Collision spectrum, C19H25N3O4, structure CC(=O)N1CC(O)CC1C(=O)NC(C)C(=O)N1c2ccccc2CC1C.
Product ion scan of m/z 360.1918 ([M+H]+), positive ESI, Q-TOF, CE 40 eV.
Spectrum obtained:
68.0503, 2; 86.0606, 69; 106.0657, 4; 128.0711, 100; 134.0967, 37; 156.0661, 42
